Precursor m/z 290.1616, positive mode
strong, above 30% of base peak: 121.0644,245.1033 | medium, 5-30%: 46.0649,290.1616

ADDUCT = [M+H]+
NEUTRAL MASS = 289.1539
FORMULA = C14H19N5O2
SMILES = COc1ccccc1Cn1cc(CNC(=O)N(C)C)nn1
INSTRUMENT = Orbitrap ID-X
COLLISION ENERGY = NCE 15%
